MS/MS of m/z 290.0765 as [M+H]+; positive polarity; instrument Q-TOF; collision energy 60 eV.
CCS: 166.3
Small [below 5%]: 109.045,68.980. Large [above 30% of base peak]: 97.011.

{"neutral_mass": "289.0685", "precursor_ion": "C14H13FN3OS+", "formula": "C14H12FN3OS", "rdbe": "10", "groups": "benzene ring, thiophene, aryl fluoride", "smiles": "Fc1ccccc1Cc1nnc(NCc2ccsc2)o1"}
